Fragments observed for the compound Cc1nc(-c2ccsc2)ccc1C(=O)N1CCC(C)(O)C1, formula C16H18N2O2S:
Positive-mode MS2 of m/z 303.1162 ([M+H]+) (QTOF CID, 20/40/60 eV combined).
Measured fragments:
Product m/z   abundance  annotation
   130.0661        0.04
   140.0502        0.02
   141.0580        0.02
   147.0272        0.18
   173.0300        0.11    C10H7NS+
   174.0376        0.42    C10H8NS+
   202.0328        0.43   C11H8NOS+
   204.0484        0.04  C11H10NOS+
   303.1176        1.00 C16H19N2O2S+
Ion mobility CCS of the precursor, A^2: 174.9
